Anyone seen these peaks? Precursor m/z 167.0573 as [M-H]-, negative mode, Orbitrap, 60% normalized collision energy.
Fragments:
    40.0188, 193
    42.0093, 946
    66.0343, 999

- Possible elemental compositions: C6H8N4O2 (-0.9 ppm)
- Formula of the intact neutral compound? C6H8N4O2
- What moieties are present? carboxylic acid
- What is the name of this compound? 2-(5-cyclopropyl-1H-1,2,3,4-tetrazol-1-yl)acetic acid
- SMILES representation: O=C(O)Cn1nnnc1C1CC1
